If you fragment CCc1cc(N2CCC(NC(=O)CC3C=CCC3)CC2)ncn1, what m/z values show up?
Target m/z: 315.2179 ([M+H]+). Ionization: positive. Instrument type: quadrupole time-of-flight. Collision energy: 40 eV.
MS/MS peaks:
ProductMz	RelativeIntensity
136.087	100
190.134	83
207.161	55
205.145	24
315.218	23
67.055	14
162.103	12
150.103	12
124.087	10
189.126	6
